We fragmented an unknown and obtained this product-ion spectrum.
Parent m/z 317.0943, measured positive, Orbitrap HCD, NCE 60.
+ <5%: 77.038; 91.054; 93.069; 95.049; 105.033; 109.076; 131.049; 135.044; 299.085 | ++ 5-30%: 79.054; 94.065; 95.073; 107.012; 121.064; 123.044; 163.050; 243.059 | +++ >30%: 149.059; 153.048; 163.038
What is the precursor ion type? [M+H]+. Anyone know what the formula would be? C16H16N2O3S. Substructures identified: ketone, thioether, benzene ring, pyrimidine. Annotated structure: Cc1cc(C)nc(SCC(=O)c2ccc3c(c2)OCCO3)n1.
